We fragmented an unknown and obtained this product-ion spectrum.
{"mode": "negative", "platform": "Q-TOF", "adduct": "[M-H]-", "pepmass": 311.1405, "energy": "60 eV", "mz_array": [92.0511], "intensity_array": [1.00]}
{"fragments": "92.0511 C6H6N-", "formula": "C18H20N2O3", "groups": "amide; methoxy; benzene ring", "smiles": "COCC(=O)Nc1ccccc1C(=O)NC(C)c1ccccc1"}
